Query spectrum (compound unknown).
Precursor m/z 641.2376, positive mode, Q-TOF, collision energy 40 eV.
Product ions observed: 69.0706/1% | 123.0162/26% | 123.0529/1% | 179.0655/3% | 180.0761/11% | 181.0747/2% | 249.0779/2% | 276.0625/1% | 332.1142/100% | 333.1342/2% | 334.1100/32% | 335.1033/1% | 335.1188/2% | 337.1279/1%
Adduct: [2M+Na]+
Formula: C15H20ClN3O2
Groups: amide, imide, secondary amine, urea, benzene ring, aryl chloride
Smiles: CC(C)(NCC(=O)NC(=O)NC1CC1)c1cccc(Cl)c1
